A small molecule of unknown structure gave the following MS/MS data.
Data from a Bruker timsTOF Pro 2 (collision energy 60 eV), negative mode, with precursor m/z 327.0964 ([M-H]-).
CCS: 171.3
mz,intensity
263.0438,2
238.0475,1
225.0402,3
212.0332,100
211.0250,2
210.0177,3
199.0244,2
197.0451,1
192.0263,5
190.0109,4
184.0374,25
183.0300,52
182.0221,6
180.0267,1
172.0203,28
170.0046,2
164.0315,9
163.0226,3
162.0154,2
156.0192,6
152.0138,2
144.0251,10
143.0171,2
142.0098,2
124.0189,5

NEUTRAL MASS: 328.1035
PRECURSOR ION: C15H14F3N2O3-
FRAGMENTS: 212.0332 C10H5F3NO-; 183.0300 C9H4F3N-; 172.0203 C10H3FNO-
FORMULA: C15H15F3N2O3
RDBE: 8
GROUPS: amide, alcohol, benzene ring, pyridine, trifluoromethyl
SMILES: CC(CO)N(C)C(=O)c1cc2ccc(C(F)(F)F)cc2[nH]c1=O
NAME: N-[(2S)-1-hydroxypropan-2-yl]-N-methyl-2-oxo-7-(trifluoromethyl)-1,2-dihydroquinoline-3-carboxamide
